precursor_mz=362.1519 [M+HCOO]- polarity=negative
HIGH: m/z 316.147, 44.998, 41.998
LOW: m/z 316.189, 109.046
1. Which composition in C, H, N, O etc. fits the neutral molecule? C17H20FN3O2
2. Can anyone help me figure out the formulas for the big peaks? 316.147 C17H19FN3O2-; 109.046 C7H6F-; 41.998 CNO-
3. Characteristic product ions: 41.998 = cyanate
4. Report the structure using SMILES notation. O=C(Cc1ccc(F)cc1)NC1(c2nc(C)no2)CCCCC1
5. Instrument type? Orbitrap ID-X, MSn scans merged into one pseudo-MS2
6. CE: merged NCE 15/20/40/60
